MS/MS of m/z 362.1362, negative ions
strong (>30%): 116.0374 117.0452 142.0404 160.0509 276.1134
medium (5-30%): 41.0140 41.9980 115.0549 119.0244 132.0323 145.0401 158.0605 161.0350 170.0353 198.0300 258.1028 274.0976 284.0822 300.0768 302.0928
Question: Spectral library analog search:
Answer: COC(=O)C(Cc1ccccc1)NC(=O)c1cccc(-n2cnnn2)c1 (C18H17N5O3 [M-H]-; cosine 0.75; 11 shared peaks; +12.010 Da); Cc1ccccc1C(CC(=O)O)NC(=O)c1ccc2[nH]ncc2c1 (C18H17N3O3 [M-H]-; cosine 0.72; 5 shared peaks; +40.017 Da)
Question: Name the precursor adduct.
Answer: [M-H]-
Question: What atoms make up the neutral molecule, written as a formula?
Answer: C18H17N7O2
Question: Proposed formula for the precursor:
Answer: C18H16N7O2-
Question: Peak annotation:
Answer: 158.0605 C10H8NO-, 145.0401 C8H5N2O-, 115.0549 C9H7-, 41.9980 CNO-, 41.0140 CHN2-
Question: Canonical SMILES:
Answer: NC(=O)C1Cc2ccccc2CN1C(=O)c1cccc(-n2nnnc2N)c1
Question: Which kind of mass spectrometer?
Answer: Orbitrap ID-X
Question: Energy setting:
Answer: NCE 60
